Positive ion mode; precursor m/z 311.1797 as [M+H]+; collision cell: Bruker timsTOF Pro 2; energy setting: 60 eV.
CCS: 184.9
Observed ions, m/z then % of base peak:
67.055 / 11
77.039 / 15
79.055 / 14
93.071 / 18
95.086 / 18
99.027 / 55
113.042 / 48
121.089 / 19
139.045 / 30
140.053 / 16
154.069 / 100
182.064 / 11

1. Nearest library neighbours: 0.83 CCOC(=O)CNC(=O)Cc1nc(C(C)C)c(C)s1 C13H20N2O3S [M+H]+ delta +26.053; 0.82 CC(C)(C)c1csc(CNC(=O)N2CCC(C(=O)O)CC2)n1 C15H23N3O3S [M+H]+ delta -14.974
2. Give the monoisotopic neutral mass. 310.1715
3. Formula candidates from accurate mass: C13H27FN2O3S (-0.7 ppm), C21H23FO (-2.8 ppm), C16H26N2O2S (+3.0 ppm), C18H24F2O2 (-6.5 ppm), C11H24F2N6S (-8.7 ppm); 25 CHNOPSFCl formulas within 10 ppm
4. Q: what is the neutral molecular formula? C16H26N2O2S
5. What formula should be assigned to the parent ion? C16H27N2O2S+
6. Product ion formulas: 154.069 C8H12NS+; 139.045 C7H9NS+; 121.089 C8H11N+
7. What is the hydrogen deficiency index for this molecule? 5
8. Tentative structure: Cc1sc(CC(=O)NC2CCC(CO)CC2)nc1C(C)C
